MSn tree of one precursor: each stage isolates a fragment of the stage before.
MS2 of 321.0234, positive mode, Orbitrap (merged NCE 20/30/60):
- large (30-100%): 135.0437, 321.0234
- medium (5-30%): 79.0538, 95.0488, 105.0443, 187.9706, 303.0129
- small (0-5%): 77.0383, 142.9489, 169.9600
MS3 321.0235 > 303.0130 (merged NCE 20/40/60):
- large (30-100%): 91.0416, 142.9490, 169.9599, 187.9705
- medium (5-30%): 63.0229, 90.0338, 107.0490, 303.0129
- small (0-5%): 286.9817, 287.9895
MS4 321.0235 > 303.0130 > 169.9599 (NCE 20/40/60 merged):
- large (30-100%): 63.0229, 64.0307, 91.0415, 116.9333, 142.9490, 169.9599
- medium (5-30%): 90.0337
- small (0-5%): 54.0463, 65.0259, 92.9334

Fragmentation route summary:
C14H14BrN2O2+ -(H2O)-> C14H12BrN2O+ -(C8H7NO)-> C6H5BrN+
Question: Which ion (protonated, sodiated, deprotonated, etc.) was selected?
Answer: [M+H]+
Question: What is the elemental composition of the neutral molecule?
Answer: C14H13BrN2O2
Question: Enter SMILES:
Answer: COc1ccccc1C(=O)Nc1ccc(Br)c(C)n1
